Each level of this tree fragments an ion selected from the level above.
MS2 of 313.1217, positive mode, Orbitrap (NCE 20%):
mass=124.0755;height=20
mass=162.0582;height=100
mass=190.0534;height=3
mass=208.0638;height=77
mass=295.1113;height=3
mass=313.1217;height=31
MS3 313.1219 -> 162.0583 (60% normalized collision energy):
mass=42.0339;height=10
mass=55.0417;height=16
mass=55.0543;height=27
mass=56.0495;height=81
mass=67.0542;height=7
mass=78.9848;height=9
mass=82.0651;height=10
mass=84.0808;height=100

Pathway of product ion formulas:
C14H21N2O4S+ -(C8H9NO2)-> C6H12NO2S+
1. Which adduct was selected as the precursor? [M+H]+
2. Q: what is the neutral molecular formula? C14H20N2O4S
3. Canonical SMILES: C1CC(C(=O)Nc2ccccc2OC)CN(S(C)(=O)=O)C1
